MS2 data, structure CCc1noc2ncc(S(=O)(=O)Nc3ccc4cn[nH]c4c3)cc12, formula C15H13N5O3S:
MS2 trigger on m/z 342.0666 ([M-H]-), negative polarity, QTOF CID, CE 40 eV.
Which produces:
strong (>30%): 132.057 147.057 181.052 234.043 248.058 249.066
medium (5-30%): 89.015 120.046 130.041 131.049 144.020 158.037 193.053 209.047 211.019 220.056 221.046 222.056
CCS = 177.1
